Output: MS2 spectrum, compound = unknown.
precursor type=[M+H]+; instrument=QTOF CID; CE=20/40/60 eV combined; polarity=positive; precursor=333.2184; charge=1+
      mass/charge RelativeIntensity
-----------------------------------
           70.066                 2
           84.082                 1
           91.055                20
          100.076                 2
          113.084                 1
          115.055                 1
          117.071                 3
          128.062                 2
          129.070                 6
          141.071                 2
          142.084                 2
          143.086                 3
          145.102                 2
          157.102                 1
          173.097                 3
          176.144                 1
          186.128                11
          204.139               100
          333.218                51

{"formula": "C19H28N2O3", "smiles": "O=C(CCN1CCCC1(CO)Cc1ccccc1)N1CCOCC1"}
